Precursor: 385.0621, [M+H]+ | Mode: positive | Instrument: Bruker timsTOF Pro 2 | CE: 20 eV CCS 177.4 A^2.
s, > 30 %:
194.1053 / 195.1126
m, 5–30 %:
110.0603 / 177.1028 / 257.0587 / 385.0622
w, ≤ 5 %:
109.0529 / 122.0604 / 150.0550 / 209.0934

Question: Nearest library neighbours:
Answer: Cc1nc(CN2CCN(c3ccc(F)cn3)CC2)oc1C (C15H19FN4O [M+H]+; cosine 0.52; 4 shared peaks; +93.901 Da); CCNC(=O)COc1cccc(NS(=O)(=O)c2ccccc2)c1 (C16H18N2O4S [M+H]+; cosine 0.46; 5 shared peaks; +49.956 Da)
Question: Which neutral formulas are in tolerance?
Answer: C16H17ClN2O5S (+0.4 ppm), C17H18ClO6P (+4.9 ppm), C11H23Cl2FN2O3S2 (+9.6 ppm); 209 CHNOPSFCl formulas within 10 ppm
Question: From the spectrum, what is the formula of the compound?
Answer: C16H17ClN2O5S
Question: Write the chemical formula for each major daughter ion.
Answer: 257.0587 C10H13N2O4S+, 195.1126 C10H15N2O2+, 194.1053 C10H14N2O2+, 177.1028 C10H13N2O+, 150.0550 C8H8NO2+, 110.0603 C6H8NO+
Question: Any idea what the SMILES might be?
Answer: C(=O)(COc1cccc(NS(=O)(=O)c2cccc(Cl)c2O)c1)NCC
